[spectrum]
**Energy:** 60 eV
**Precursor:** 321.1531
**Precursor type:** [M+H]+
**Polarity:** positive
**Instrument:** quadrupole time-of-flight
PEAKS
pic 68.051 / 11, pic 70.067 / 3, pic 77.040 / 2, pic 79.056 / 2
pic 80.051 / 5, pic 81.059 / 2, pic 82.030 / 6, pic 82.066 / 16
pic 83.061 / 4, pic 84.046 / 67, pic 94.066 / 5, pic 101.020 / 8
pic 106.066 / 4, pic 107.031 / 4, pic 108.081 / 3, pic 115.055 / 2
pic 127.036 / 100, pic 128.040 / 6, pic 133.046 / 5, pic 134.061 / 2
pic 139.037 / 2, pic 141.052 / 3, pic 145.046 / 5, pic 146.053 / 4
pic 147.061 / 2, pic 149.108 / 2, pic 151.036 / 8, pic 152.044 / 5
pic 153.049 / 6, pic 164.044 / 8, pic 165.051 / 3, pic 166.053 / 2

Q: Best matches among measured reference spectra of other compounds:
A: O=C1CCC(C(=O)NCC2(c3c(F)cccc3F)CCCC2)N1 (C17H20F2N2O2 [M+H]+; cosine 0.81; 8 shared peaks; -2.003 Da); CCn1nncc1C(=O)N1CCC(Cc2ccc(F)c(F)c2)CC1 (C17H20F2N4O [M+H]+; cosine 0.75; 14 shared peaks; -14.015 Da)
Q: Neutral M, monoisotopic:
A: 320.1449
Q: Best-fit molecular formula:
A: C16H18F2N4O
Q: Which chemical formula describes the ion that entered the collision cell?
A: C16H19F2N4O+
Q: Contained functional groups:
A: amide; benzene ring; piperidine; aryl fluoride
Q: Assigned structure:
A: Cn1cc(C(=O)N2CCC(Cc3ccc(F)c(F)c3)CC2)nn1
